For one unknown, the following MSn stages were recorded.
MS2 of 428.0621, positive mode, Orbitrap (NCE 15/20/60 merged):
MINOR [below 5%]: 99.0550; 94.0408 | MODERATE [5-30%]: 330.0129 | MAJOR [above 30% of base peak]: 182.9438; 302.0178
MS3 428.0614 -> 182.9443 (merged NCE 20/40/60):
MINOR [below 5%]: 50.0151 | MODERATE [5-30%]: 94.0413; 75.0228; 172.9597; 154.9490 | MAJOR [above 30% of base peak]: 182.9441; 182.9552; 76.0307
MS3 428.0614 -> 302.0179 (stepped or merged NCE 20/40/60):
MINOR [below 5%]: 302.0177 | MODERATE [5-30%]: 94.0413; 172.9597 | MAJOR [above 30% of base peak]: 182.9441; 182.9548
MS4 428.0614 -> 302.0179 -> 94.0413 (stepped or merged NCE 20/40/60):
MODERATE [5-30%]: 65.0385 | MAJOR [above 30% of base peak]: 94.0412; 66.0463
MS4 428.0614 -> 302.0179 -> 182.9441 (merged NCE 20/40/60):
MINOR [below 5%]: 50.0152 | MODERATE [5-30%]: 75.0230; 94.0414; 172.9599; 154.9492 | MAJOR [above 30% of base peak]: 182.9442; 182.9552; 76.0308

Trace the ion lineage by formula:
C20H19BrN3O3+ -(C13H15N3O2)-> C7H4BrO+
C20H19BrN3O3+ -(C5H6N2O2)-> C15H13BrNO+ -(C8H9N)-> C7H4BrO+
ADDUCT	[M+H]+
FORMULA	C20H18BrN3O3
SMILES	Cc1cc(NC(=O)C(Cc2ccccc2)NC(=O)c2ccccc2Br)no1
